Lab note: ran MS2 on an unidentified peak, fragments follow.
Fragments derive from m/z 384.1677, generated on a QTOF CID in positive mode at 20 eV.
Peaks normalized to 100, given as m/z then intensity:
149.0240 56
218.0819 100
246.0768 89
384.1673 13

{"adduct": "[M+H]+", "formula": "C19H21N5O4", "groups": "amide, benzene ring, pyrrolidine", "smiles": "Cc1nc2n(n1)CCN(C(=O)C1CCCN1C(=O)c1ccc3c(c1)OCO3)C2"}
